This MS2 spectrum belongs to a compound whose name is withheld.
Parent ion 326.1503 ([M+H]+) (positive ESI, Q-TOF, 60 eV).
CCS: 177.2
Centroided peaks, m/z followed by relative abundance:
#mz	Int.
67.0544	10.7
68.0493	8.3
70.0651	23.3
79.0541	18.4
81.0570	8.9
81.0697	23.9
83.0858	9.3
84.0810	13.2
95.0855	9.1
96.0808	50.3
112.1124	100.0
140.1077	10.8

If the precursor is [M+H]+, then M = 326.1503 - 1.0073 = 325.1430 Da.
A 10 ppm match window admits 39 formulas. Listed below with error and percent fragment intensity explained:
C18H19N3O3 +1.2 ppm, 100%
C16H16FN7 -6.5 ppm, 100%
C14H15N9O +9.4 ppm, 100%
In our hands C18H19N3O3 and C16H16FN7 covered the product ions equally; we went with C18H19N3O3 (+1.2 ppm, RDBE 11).
Diagnostic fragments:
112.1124 C7H14N+, loss of C11H6N2O3
96.0808 C6H10N+, loss of C12H10N2O3
81.0697 C6H9+, loss of C12H11N3O3
79.0541 C6H7+, loss of C12H13N3O3
70.0651 C4H8N+, loss of C14H12N2O3
Assigned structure O=C1CCCCCCN1Cc1nc(-c2cc3ccccc3o2)no1; molecular formula C18H19N3O3.
